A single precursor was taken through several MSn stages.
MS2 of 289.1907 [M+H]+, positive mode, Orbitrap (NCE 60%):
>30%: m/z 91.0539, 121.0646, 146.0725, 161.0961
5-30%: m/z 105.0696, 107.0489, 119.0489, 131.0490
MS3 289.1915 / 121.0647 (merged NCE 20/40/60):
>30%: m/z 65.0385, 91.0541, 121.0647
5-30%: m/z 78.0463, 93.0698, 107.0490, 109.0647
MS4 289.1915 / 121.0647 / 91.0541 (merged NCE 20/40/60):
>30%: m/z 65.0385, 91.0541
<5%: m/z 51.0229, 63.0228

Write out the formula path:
C17H25N2O2+, minus C9H16N2O gives C8H9O+, minus CH2O gives C7H7+
1. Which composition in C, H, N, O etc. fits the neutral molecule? C17H24N2O2
2. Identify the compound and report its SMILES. COc1ccccc1C1CCCN1CC(=O)NCC1CC1
